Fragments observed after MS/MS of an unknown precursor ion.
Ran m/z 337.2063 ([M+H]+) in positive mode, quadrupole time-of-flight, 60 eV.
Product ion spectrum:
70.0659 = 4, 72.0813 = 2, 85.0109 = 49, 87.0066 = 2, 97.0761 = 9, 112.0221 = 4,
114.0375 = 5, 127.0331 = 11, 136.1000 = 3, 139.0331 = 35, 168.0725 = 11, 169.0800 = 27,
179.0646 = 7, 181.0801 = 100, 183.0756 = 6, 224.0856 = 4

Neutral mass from [M+H]+: 337.2063 - 1.0073 = 336.1990 Da.
The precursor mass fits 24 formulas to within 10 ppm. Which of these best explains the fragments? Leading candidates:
C17H28N4OS +1.9 ppm, 97%
C16H30ClFN2O2 +3.1 ppm, 71%
C15H30FN2O3P +3.6 ppm, 56%
C10H25FN10S +6.5 ppm, 93%
On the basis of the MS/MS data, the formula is C17H28N4OS (+1.9 ppm; 6 rings and double bonds).
Working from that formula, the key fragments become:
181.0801 C9H13N2S+, loss of C8H16N2O
169.0800 C8H13N2S+, loss of C9H16N2O
168.0725 C8H12N2S+, loss of C9H17N2O
139.0331 C6H7N2S+, loss of C11H22N2O
127.0331 C5H7N2S+, loss of C12H22N2O
Substructure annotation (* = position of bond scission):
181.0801 *CCc1csc(N2CCCC2)n1
169.0800 *Cc1csc(N2CCCC2)n1
168.0725 *Cc1csc(N2CCCC2)n1
127.0331 *NCCc1csc(*)n1
So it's c1(N2CCCC2)nc(CCNC(=O)NC2CCCC(C)C2)cs1, which fits C17H28N4OS.
